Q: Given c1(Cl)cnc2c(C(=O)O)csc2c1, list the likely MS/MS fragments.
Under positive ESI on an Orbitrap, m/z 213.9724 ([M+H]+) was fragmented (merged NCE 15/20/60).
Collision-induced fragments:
123.995 7
131.990 2
132.998 39
167.967 22
185.978 4
195.962 3
213.972 100
